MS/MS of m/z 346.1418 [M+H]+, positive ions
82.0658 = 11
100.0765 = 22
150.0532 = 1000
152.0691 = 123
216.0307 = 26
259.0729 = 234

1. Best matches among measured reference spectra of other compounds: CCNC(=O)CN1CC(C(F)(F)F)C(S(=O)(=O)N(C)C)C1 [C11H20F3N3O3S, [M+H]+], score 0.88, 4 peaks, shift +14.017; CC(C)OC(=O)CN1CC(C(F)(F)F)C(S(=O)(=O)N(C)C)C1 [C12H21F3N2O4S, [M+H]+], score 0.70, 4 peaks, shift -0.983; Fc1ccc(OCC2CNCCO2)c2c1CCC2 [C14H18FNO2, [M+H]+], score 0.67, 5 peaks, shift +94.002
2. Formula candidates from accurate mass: C12H22F3N3O3S (+3.3 ppm), C9H22Cl2FN9 (-4.1 ppm), C14H21ClFN5O2 (-6.5 ppm); 64 CHNOPSFCl formulas within 10 ppm
3. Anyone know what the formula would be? C12H22F3N3O3S
4. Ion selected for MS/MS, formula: C12H23F3N3O3S+
5. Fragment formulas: 259.0729 C8H14F3N2O2S+; 152.0691 C6H9F3N+; 150.0532 C6H7F3N+
6. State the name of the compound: 3-[(3S,4S)-3-(dimethylsulfamoyl)-4-(trifluoromethyl)pyrrolidin-1-yl]-N,N-dimethylpropanamide
7. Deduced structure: CN(C)C(=O)CCN1CC(C(F)(F)F)C(S(=O)(=O)N(C)C)C1
8. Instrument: Bruker timsTOF Pro 2
9. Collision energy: 40 eV
10. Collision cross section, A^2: 169.6
